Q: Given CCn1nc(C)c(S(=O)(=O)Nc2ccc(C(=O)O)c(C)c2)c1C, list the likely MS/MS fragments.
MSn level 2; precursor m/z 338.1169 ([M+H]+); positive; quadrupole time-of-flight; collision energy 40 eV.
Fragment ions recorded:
- above 30% of base peak: 124.1005 [C7H12N2+] 109.0768 [C6H9N2+]
- 5-30%: 196.0065 [C8H6NO3S+] 187.0546 151.0637 [C8H9NO2+] 134.0611 [C8H8NO+] 96.0688 [C5H8N2+]
- below 5%: 133.0526 [C8H7NO+]
CCS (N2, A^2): 178.3
